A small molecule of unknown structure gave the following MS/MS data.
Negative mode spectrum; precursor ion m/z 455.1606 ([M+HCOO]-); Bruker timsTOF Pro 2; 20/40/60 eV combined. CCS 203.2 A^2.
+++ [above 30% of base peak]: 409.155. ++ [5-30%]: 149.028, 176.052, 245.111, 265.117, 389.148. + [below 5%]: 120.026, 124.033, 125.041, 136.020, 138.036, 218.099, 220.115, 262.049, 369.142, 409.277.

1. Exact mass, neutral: 410.1617
2. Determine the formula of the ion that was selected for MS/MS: C22H23F4N2O4-
3. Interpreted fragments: 409.155 C21H21F4N2O2-; 389.148 C21H20F3N2O2-; 369.142 C21H19F2N2O2-; 176.052 C10H7FNO-; 149.028 C8H4FNO-
4. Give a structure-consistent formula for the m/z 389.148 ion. C21H20F3N2O2-
5. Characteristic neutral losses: CH2O2 (formic acid from the adduct) to 409.155
6. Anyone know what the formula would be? C21H22F4N2O2
7. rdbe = 10
8. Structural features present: amide, benzene ring, aryl fluoride
9. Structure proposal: CC(C)(CCC(=O)NCc1ccc(F)cc1F)C(=O)NCc1ccc(F)cc1F
